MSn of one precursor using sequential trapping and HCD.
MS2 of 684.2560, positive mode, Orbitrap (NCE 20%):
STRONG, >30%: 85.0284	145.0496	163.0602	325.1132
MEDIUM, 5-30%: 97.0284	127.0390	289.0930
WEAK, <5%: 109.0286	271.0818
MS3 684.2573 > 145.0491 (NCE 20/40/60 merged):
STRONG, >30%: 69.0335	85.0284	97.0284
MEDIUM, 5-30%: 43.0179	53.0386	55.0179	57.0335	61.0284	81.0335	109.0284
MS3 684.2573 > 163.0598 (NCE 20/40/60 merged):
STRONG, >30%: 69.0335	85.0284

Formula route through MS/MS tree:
C24H46NO21+ -(C18H37NO17)-> C6H9O4+
C24H46NO21+ -(C18H35NO16)-> C6H11O5+
Precursor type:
[M+NH4]+
What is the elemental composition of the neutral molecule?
C24H42O21
Which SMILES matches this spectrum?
OCC1OC(OCC2OC(OCC3OC(OCC4OC(O)C(O)C(O)C4O)C(O)C(O)C3O)C(O)C(O)C2O)C(O)C(O)C1O
Give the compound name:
Isomaltotetraose
